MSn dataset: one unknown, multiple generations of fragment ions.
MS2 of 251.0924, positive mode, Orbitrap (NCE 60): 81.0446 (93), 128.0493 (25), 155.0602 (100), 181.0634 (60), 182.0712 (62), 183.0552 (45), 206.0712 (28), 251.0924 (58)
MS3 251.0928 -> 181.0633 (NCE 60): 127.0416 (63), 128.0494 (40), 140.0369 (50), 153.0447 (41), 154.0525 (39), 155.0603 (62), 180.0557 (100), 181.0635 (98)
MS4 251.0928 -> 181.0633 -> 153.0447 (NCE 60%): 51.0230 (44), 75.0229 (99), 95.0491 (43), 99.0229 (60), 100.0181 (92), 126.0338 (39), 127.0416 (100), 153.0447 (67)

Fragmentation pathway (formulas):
C14H11N4O+ -(C3H4NO)-> C11H7N3+ -(CH2N)-> C10H5N2+
Which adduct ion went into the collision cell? [M+H]+
Formula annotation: C14H10N4O
Resolved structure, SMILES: Cc1[nH]c(=O)c(C#N)cc1-c1ccc2nccn2c1
Q: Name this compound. Olprinone
